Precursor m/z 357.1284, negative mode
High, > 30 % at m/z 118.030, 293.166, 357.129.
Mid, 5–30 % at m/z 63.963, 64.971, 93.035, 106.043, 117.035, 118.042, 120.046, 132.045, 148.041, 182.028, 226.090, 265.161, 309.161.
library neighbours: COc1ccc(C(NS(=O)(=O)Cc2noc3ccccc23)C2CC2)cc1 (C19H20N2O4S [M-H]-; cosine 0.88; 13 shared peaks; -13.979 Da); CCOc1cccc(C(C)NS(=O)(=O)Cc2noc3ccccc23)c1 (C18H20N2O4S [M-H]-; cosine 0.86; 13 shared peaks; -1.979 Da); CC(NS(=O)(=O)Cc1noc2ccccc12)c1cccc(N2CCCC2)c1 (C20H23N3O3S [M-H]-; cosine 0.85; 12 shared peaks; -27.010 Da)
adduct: [M-H]-
candidate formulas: C19H22N2O3S (+1.6 ppm), C15H26F3O2PS (+3.8 ppm), C16H18N6O4 (-9.1 ppm); 91 CHNOPSFCl formulas within 10 ppm
formula: C19H22N2O3S
precursor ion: C19H21N2O3S-
rdbe: 10
groups: sulfonamide, benzene ring
smiles: o1nc(CS(=O)(=O)NC(c2ccccc2C)C(C)C)c2ccccc12
instrument: Bruker timsTOF Pro 2
collision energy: stepped 20/40/60 eV
ccs: 180.6
